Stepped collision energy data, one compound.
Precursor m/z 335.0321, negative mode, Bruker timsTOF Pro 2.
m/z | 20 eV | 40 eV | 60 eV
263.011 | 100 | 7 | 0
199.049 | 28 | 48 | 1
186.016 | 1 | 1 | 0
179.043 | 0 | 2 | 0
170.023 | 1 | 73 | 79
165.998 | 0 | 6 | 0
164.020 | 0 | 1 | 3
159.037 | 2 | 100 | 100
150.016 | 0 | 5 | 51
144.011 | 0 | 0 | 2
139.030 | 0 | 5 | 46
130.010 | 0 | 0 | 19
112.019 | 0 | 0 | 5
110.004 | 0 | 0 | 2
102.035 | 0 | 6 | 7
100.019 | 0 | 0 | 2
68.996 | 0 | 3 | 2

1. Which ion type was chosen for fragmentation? [M-H]-
2. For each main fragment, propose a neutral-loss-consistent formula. 263.011 C9H6F3N2O2S-, 170.023 C8H3F3N-, 150.016 C8H2F2N-, 130.010 C8HFN-
3. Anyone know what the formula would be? C12H11F3N2O4S
4. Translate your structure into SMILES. CN(CCC(=O)O)S(=O)(=O)c1ccc(C(F)(F)F)c(C#N)c1
